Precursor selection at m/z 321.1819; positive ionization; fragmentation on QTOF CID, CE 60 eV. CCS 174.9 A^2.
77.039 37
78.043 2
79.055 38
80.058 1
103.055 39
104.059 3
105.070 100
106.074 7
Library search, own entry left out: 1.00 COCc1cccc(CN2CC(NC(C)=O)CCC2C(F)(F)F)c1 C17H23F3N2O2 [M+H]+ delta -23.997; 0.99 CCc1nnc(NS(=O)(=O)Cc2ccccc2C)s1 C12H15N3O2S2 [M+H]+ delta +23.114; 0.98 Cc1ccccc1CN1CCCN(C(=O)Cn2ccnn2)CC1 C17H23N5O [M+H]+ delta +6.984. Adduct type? [M+H]+. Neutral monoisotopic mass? 320.1736. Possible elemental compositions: C17H30ClFS (+1.7 ppm), C17H24N2O4 (+3.2 ppm), C17H27ClF2O (+8.7 ppm); 28 CHNOPSFCl formulas within 10 ppm. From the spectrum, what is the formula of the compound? C17H24N2O4. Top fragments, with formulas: 105.070 C8H9+, 103.055 C8H7+, 79.055 C6H7+. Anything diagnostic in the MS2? 77.039 = phenyl. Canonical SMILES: CNC(=O)C1CCC(C(=O)O)N(Cc2cccc(COC)c2)C1.
